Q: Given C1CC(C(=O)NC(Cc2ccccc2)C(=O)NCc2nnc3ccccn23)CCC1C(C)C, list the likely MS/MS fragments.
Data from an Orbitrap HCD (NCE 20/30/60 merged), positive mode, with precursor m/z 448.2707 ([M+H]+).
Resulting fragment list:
s (above 30% of base peak):
120.0552 / 149.0819 / 296.1508
m (5-30%):
69.0695 / 83.0851 / 120.0804 / 132.0552 / 448.2709
w (below 5%):
57.0695 / 125.1321
